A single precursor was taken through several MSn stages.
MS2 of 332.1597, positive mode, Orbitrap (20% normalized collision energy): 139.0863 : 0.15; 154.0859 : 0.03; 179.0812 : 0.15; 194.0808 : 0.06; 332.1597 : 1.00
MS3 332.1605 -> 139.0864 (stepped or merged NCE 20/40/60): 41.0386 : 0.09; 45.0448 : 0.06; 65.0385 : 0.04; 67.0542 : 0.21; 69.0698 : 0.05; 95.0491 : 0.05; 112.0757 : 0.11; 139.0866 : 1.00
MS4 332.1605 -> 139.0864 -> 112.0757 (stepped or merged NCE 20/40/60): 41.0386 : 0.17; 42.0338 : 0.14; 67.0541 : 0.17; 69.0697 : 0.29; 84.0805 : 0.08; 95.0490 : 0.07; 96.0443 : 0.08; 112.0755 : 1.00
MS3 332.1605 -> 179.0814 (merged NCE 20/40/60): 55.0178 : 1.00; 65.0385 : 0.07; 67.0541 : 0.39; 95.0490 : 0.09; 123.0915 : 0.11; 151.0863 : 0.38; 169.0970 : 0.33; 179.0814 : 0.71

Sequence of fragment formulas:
C17H22N3O4+ -(C10H11NO3)-> C7H11N2O+ -(CHN)-> C6H10NO+
C17H22N3O4+ -(C8H11NO2)-> C9H11N2O2+
Adduct	[M+H]+
Formula	C17H21N3O4
Smiles	COc1cc(NC(=O)Cn2cnc(C(C)C)cc2=O)cc(OC)c1
